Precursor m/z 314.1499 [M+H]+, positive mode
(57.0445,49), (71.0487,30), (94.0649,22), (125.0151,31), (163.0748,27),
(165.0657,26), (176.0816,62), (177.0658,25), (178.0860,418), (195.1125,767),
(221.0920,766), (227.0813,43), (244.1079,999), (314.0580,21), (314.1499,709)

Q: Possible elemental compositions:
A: C17H19N3O3 (-0.1 ppm), C12H20ClN7O (+2.7 ppm), C12H22F3N3OS (-3.0 ppm), C11H25Cl2N5O (-3.2 ppm), C12H19F4N3O2 (+4.1 ppm); 17 CHNOPSFCl formulas within 5 ppm
Q: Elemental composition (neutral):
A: C17H19N3O3
Q: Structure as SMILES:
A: COc1ccc(C(C)=NNC(=O)Nc2ccccc2)c(OC)c1
Q: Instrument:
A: Orbitrap ID-X
Q: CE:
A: NCE 20
